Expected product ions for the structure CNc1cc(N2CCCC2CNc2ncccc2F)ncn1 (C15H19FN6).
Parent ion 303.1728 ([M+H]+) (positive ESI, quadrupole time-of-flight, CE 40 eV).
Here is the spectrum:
dominant [30-100%]: m/z 191.1295 [C10H15N4+] / 137.0827 [C6H9N4+]
intermediate [5-30%]: m/z 163.0982 [C8H11N4+] / 81.0454 [C4H5N2+]
minor [0-5%]: m/z 149.0826 [C7H9N4+] / 125.0514 [C6H6FN2+] / 179.0985 [C10H12FN2+] / 151.0669 [C8H8FN2+]
Ion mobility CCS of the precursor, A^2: 167.5
